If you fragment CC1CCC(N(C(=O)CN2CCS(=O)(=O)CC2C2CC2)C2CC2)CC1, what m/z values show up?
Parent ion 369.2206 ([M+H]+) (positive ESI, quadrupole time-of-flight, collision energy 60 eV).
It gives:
n	ProductMz	norm. int.
1	65.039	133
2	67.055	584
3	69.046	144
4	70.066	107
5	77.040	157
6	79.055	311
7	80.050	641
8	81.071	261
9	82.066	147
10	93.057	93
11	94.066	901
12	96.081	237
13	97.102	158
14	104.017	105
15	108.081	1000
16	120.012	376
17	122.097	867
18	134.028	104
19	146.027	295
20	188.075	674
Ion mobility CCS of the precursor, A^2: 194.4
